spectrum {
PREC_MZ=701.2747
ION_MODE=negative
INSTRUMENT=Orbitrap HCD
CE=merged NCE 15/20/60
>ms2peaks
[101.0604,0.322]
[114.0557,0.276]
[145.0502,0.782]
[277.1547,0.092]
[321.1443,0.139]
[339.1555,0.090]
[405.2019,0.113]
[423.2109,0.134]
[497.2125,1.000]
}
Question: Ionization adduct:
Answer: [M+HCOO]-
Question: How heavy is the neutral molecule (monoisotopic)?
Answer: 656.2793
Question: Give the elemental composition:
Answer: C30H44N2O14
Question: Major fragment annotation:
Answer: 497.2125 C23H33N2O10-; 145.0502 C6H9O4-; 101.0604 C5H9O2-
Question: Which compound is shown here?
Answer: amyloid P-IN-1
Question: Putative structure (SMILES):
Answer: O=C(OCOC(=O)C1CCCN1C(=O)CCCCC(=O)N1CCCC1C(=O)OCOC(=O)OC1CCOCC1)OC1CCOCC1
